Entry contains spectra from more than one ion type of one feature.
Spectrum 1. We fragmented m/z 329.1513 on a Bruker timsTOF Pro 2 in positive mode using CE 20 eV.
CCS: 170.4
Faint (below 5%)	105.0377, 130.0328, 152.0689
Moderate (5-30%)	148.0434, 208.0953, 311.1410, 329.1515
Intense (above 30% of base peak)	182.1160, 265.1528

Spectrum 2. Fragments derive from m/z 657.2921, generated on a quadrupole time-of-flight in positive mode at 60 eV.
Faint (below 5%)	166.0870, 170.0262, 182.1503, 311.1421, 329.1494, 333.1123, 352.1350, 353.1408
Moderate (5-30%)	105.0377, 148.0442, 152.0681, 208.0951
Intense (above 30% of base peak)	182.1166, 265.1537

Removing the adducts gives 328.1440 from 329.1513 as [M+H]+, 328.1424 from 657.2921 as [2M+H]+.
Formula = C13H23F3N2O2S
Fragments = from the [2M+H]+ precursor, 265.1537 C12H23F2N2S+, 208.0951 C9H13F3NO+, 152.0681 C6H9F3N+, 148.0442 C5H10NO2S+, 105.0377 C4H9OS+
Smiles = FC(F)(F)C1CCN(C(=O)NC(C)CS(C)=O)CC1(C)C
